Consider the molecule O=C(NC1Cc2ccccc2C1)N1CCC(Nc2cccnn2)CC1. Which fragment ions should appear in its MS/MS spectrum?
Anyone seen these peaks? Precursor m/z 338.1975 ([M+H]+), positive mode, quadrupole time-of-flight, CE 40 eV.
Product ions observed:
large (>30%):
205.1094, 96.0564
medium (5-30%):
84.0817, 162.1036, 134.0725, 122.0356, 179.1299, 117.0707, 108.0564, 177.0779
small (<5%):
82.0655
